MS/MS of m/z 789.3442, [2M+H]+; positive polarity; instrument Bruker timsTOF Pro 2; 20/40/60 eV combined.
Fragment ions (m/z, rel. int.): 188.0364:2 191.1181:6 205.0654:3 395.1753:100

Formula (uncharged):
C18H26N4O4S
Moieties:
amide, sulfone, urea, pyridine
Give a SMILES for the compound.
CC(C)(C)c1ccncc1CNC(=O)N1CC2(C1)C(C(N)=O)CCS2(=O)=O
